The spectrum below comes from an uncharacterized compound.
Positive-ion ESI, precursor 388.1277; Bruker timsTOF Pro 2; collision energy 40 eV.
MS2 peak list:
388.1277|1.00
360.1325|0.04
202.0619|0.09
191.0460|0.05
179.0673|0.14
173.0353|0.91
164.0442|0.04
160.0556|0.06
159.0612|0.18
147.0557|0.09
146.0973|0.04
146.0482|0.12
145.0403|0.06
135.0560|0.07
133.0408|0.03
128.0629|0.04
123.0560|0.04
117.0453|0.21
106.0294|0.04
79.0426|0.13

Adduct [M+H]+ -> M = 388.1277 - 1.0073 = 387.1204 Da
formula_candidates=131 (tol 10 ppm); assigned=C20H16F3N3O2; error=+2.5 ppm; rdbe=13
Here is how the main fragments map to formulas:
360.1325 C19H17F3N3O+, loss of carbon monoxide (CO)
202.0619 C10H8N3O2+, loss of C10H9F3
173.0353 C9H5N2O2+, loss of C11H12F3N
147.0557 C8H7N2O+, loss of C12H10F3NO
What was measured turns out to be O=C(c1coc(-c2cccnc2)n1)N1CCCC1(c1ccccc1)C(F)(F)F, i.e. C20H16F3N3O2.
